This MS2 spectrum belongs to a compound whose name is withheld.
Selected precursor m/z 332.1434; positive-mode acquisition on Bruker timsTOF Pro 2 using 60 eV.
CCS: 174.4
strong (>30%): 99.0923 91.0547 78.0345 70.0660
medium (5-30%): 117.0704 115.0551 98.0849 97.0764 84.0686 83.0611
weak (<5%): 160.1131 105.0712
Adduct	[M+H]+
Fragments	99.0923 C5H11N2+, 91.0547 C7H7+, 78.0345 C5H4N+
Formula	C17H21N3O2S
Smiles	N1(C)CCN(S(=O)(=O)c2cccnc2)C(Cc2ccccc2)C1
